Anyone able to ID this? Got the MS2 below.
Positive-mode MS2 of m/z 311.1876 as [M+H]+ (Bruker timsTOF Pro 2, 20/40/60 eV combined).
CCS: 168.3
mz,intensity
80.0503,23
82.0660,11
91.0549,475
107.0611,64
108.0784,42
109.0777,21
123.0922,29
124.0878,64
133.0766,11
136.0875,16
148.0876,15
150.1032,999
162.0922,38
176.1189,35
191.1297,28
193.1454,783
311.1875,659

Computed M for [M+H]+: 311.1876 - 1.0073 = 310.1803
There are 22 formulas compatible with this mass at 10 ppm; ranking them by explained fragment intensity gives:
C15H23FN4O2 -0.6 ppm, 98%
C18H22N4O +3.1 ppm, 98%
C15H26N4OS -7.8 ppm, 98%
C11H19FN10 +8.1 ppm, 96%
C18H22N4O and C15H23FN4O2 explain the fragments about equally well. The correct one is C18H22N4O (+3.1 ppm, RDBE 10).
Breaking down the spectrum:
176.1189 C10H14N3+, loss of C8H9NO
150.1032 C8H12N3+, loss of C10H11NO
124.0878 C6H10N3+, loss of C12H13NO
107.0611 C6H7N2+, loss of C12H16N2O
91.0549 C7H7+, loss of C11H16N4O
Best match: C#CCCC1(CCC(=O)NC(c2ccccn2)C2CCC2)N=N1 [C18H22N4O]
